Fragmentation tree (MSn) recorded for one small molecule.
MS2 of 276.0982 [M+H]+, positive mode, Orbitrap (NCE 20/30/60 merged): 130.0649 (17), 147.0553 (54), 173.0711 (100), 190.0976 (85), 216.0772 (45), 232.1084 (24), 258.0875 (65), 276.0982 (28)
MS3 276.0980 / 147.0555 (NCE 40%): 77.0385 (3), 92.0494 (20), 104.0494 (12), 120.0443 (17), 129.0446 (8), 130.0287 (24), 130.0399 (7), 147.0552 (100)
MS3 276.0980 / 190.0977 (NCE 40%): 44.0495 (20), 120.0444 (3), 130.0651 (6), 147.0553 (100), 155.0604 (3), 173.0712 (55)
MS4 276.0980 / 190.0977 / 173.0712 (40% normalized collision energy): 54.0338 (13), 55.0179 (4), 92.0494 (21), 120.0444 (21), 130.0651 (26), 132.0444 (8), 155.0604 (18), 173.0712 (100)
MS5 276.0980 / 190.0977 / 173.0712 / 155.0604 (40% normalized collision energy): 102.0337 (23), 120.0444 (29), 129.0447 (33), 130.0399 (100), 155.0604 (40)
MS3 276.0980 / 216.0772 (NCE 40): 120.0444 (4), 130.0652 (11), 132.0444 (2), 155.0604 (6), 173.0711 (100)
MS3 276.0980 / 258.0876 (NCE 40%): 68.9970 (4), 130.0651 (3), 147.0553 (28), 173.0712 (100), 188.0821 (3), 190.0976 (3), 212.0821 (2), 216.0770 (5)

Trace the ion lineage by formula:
C13H14N3O4+, minus C5H7NO3 gives C8H7N2O+
C13H14N3O4+, minus C3H2O3 gives C10H12N3O+, minus H3N gives C10H9N2O+, minus H2O gives C10H7N2+
C13H14N3O4+, minus C2H4O2 gives C11H10N3O2+
C13H14N3O4+, minus H2O gives C13H12N3O3+
Question: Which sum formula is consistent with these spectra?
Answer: C13H13N3O4
Question: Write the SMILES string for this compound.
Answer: CC(NC(=O)CC(=O)O)c1nc(=O)c2ccccc2[nH]1
